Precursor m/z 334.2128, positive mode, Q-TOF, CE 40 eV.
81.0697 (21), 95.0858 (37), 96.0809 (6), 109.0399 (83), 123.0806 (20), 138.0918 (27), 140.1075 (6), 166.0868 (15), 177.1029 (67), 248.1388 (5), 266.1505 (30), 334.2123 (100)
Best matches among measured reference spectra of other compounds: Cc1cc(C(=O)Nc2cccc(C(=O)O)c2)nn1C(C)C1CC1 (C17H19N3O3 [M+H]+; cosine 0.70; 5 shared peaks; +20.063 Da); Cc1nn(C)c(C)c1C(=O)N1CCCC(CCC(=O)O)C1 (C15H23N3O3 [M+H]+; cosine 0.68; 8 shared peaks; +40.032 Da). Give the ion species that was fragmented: [M+H]+. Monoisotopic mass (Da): 333.2052. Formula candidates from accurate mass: C18H27N3O3 (+0.8 ppm), C11H24FN9O2 (+5.5 ppm), C18H27F4N (-7.3 ppm), C14H23N9O (+8.9 ppm); 16 CHNOPSFCl formulas within 10 ppm. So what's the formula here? C18H27N3O3. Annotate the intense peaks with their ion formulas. 266.1505 C13H20N3O3+, 177.1029 C10H13N2O+, 138.0918 C8H12NO+, 109.0399 C5H5N2O+, 95.0858 C7H11+. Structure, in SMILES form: Cn1nc(C2CCCC2)cc1C(=O)N1CCC(CCC(=O)O)CC1. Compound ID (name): 3-[1-(3-cyclopentyl-1-methyl-1H-pyrazole-5-carbonyl)piperidin-4-yl]propanoic acid.
